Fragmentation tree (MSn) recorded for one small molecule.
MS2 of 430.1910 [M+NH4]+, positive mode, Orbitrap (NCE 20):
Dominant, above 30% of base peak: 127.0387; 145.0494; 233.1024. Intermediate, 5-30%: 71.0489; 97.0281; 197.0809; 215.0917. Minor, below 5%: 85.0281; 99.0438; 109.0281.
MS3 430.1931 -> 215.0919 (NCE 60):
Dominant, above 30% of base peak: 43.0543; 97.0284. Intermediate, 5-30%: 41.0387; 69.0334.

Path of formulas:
C16H32NO12+ -(C6H17NO7)-> C10H15O5+
1. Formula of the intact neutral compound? C16H28O12
2. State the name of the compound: alpha-D-Glucopyranoside, alpha-D-glucopyranosyl, 3-(2-methylpropanoate)
3. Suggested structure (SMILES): CC(C)C(=O)OC1C(O)C(CO)OC(OC2OC(CO)C(O)C(O)C2O)C1O
